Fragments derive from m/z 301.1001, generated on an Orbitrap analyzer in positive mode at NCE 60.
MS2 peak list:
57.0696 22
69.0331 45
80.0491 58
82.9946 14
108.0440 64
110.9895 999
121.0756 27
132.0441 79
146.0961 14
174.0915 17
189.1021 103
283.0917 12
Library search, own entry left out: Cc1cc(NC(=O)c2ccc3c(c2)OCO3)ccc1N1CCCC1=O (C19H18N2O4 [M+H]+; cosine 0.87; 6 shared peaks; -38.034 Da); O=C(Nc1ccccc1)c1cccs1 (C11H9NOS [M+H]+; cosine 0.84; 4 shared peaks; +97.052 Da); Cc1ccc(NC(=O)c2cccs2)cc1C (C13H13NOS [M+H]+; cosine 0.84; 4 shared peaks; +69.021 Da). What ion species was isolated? [M+H]+. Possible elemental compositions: C16H16N2O2S (-1.4 ppm), C10H15F3N2O5 (-1.6 ppm), C14H10F2N6 (-2.3 ppm); 24 CHNOPSFCl formulas within 5 ppm. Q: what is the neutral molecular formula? C16H16N2O2S. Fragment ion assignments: 189.1021 C11H13N2O+; 132.0441 C8H6NO+; 110.9895 C5H3OS+; 69.0331 C4H5O+. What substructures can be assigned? amide, lactam, benzene ring, thiophene. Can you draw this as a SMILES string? Cc1cc(NC(=O)c2ccsc2)ccc1N1CCCC1=O.
